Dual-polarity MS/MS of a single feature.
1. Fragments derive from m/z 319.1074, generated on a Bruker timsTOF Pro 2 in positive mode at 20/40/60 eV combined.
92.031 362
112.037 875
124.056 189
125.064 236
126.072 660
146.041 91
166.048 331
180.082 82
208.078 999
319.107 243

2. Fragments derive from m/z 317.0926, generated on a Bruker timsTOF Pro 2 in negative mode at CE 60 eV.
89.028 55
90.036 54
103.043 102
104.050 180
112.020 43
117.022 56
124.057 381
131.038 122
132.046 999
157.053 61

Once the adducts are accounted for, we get 318.1001 from 319.1074 as [M+H]+, 318.0999 from 317.0926 as [M-H]-.
1. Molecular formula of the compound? C14H14F4N2O2
2. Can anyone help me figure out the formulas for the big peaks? from the [M+H]+ precursor, 208.078 C11H11FNO2+, 166.048 C6H7F3NO+, 126.072 C7H9FN+, 112.037 C3H5F3N+, 92.031 C3H4F2N+
3. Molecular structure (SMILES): Cc1ccc(NC(=O)C2CC(=O)N(CC(F)(F)F)C2)c(F)c1
